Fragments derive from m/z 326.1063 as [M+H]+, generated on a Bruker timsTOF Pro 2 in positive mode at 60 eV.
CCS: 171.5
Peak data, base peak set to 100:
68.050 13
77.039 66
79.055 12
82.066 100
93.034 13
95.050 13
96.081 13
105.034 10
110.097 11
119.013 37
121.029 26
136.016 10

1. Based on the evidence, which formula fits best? C15H19NO5S
2. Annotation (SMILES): C=CC1CCN(S(=O)(=O)c2ccc(C(=O)O)cc2OC)CC1
3. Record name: 4-[(4-ethenylpiperidin-1-yl)sulfonyl]-3-methoxybenzoic acid
